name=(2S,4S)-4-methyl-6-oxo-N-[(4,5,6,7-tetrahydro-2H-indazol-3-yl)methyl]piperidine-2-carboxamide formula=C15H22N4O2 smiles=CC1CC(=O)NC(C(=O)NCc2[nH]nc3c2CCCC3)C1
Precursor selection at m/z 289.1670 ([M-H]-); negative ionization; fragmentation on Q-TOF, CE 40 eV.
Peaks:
mzs = [110.0621, 121.0764, 137.0719, 155.0827]
intensities = [0.13, 0.07, 0.27, 1.00]
Ion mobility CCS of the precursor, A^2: 177.1
